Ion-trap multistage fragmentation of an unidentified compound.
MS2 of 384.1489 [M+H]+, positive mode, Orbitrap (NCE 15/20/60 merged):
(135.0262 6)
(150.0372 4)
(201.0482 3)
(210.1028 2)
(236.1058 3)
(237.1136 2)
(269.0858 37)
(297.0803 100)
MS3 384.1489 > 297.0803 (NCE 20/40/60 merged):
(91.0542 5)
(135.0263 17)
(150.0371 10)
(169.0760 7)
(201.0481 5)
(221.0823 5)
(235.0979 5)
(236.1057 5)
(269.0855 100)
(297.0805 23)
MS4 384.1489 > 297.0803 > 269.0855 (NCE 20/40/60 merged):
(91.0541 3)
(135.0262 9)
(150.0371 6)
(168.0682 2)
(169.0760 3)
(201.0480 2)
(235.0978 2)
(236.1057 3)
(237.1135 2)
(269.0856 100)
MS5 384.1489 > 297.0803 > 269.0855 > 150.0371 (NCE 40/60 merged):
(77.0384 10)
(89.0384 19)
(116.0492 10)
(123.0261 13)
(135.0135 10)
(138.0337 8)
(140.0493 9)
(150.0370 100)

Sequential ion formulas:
C19H22N5O2S+ -(C4H9NO)-> C15H13N4OS+ -(CO)-> C14H13N4S+
- Top-ranked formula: C19H21N5O2S
- Structure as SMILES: S(CC(=O)N1CCOCC1)c1nnc(C)c2cnn(-c3ccc(C)cc3)c12
